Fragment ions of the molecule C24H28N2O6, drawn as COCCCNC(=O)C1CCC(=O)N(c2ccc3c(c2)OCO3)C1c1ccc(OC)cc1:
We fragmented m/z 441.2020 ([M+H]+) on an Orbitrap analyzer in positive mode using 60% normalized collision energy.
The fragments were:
(55.018 3) C3H3O+; (81.033 5) C5H5O+; (91.054 8) C7H7+; (121.065 7) C8H9O+; (136.039 7) C7H6NO2+; (138.055 8) C7H8NO2+; (144.057 3) C10H8O+; (145.065 9) C10H9O+; (147.080 36) C10H11O+; (159.080 9) C11H11O+; (161.060 5) C10H9O2+; (163.075 3) C10H11O2+; (173.060 100) C11H9O2+; (187.075 9) C12H11O2+; (215.070 35) C13H11O3+; (256.097 5) C15H14NO3+; (272.128 3) C16H18NO3+
